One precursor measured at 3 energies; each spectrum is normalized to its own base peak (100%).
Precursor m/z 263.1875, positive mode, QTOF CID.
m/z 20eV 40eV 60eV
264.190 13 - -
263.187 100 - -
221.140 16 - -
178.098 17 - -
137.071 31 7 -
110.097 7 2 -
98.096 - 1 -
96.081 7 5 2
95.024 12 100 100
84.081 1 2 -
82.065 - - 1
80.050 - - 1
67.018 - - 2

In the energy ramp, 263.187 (C14H23N4O+) starts as the base peak and 95.024 (C4H3N2O+) ends as it.
Q: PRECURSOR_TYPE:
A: [M+H]+
Q: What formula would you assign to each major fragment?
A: 221.140 C11H17N4O+; 178.098 C9H12N3O+; 137.071 C7H9N2O+; 95.024 C4H3N2O+
Q: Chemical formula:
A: C14H22N4O
Q: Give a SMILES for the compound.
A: CC(C)n1nccc1C(=O)N1CCC2(CN(C)C2)C1
